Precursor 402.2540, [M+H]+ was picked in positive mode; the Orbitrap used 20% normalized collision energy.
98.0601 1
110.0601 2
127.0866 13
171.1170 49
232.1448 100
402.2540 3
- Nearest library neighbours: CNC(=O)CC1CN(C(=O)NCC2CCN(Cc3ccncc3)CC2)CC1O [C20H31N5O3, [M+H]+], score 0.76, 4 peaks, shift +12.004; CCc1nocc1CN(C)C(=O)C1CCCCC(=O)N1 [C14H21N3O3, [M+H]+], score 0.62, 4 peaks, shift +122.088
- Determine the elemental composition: C26H31N3O
- Formula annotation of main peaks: 232.1448 C13H18N3O+; 171.1170 C13H15+; 127.0866 C6H11N2O+
- So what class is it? Azolidines / Imidazolidines
- Propose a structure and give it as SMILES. O=C1NCN(c2ccccc2)C12CCN(C1CCC3CCCc4cccc1c43)CC2
